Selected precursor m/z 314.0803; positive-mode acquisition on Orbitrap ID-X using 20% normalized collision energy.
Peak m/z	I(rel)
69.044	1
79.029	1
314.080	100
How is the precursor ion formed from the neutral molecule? [M+H]+
State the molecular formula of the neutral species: C15H12ClN5O
Structure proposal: Cc1c(Cl)cccc1NC(=O)c1ccc(-n2ccnc2)nn1
Name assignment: N-(3-chloro-2-methylphenyl)-6-(1H-imidazol-1-yl)pyridazine-3-carboxamide
